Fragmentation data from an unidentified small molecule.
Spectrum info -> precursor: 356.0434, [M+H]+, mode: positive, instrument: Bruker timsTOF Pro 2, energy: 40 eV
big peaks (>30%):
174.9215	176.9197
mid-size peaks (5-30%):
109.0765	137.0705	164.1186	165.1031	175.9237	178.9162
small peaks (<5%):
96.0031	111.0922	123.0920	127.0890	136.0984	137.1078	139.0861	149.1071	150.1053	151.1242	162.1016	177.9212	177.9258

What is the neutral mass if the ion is [M+H]+? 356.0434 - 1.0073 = 355.0361 Da.
Elemental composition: C14H18BrN3OS, +2.1 ppm, RDBE 7.
Identify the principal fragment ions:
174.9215 C5H4BrS+, loss of C9H15N3O
165.1031 C9H13N2O+, loss of C5H6BrNS
164.1186 C9H14N3+, loss of C5H5BrOS
137.0705 C7H9N2O+, loss of C7H10BrNS
109.0765 C6H9N2+, loss of C8H10BrNOS
Fragment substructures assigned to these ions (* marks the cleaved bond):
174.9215 *Cc1sccc1Br
165.1031 *C1CCOC1c1nccn1CC
109.0765 *C(*)c1nccn1CC
Answer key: (2S,3S)-N-[(3-bromothiophen-2-yl)methyl]-2-(1-ethyl-1H-imidazol-2-yl)oxolan-3-amine (C14H18BrN3OS); SMILES CCn1ccnc1C1OCCC1NCc1sccc1Br
Note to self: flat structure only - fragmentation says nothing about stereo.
